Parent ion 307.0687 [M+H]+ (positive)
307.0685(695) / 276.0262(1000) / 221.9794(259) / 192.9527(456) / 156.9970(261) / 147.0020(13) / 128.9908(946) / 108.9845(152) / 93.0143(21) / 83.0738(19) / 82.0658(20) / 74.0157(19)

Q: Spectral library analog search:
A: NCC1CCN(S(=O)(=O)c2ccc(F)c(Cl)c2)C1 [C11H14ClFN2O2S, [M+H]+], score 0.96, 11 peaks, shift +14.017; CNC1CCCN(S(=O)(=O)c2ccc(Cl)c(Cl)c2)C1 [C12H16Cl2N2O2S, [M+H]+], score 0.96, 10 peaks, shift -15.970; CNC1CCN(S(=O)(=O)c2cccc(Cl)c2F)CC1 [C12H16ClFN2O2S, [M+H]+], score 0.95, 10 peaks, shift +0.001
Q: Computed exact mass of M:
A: 306.0605
Q: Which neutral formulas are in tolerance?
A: C12H16ClFN2O2S (+3.0 ppm), C10H12F6N2S (-3.6 ppm), C7H17Cl2FN6S (+5.8 ppm); 76 CHNOPSFCl formulas within 10 ppm
Q: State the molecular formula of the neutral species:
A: C12H16ClFN2O2S
Q: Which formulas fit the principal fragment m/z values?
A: 276.0262 C11H12ClFNO2S+; 192.9527 C6H3ClFO2S+; 128.9908 C6H3ClF+
Q: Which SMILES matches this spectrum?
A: c1(S(=O)(=O)N2CCCC(NC)C2)ccc(F)c(Cl)c1
Q: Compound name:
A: 1-(3-chloro-4-fluorobenzenesulfonyl)-N-methylpiperidin-3-amine
Q: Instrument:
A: Bruker timsTOF Pro 2
Q: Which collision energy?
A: stepped 20/40/60 eV
Q: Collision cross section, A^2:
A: 165.5
